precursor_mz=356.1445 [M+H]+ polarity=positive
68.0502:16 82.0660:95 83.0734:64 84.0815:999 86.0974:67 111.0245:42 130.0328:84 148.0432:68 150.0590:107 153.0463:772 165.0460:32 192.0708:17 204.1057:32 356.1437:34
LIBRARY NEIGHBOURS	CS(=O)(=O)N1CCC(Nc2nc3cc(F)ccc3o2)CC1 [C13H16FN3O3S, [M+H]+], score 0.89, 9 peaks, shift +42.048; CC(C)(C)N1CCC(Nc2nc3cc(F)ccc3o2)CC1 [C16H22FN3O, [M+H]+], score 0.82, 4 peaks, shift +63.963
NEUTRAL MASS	355.1366
FORMULA	C16H22FN3O3S
PRECURSOR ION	C16H23FN3O3S+
FRAGMENTS	204.1057 C9H18NO2S+, 153.0463 C7H6FN2O+, 150.0590 C5H12NO2S+, 148.0432 C5H10NO2S+, 86.0974 C5H12N+, 84.0815 C5H10N+, 83.0734 C5H9N+, 82.0660 C5H8N+
NAME	5-fluoro-N-[1-(2-methylpropanesulfonyl)piperidin-4-yl]-1,3-benzoxazol-2-amine
SMILES	CC(C)CS(=O)(=O)N1CCC(Nc2nc3cc(F)ccc3o2)CC1
INSTRUMENT	Bruker timsTOF Pro 2
COLLISION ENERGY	40 eV
CCS	180.9
